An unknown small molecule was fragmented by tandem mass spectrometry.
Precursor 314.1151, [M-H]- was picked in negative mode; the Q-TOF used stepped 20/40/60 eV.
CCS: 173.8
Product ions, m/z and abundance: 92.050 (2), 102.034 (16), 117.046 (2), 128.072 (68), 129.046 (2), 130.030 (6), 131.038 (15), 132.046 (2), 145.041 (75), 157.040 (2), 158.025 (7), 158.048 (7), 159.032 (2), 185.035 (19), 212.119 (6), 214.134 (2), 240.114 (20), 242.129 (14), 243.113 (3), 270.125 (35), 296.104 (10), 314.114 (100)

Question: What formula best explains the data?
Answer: C16H17N3O4
Question: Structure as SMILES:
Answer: O=C(O)C1CCCCN1C(=O)Cn1ncc(=O)c2ccccc21
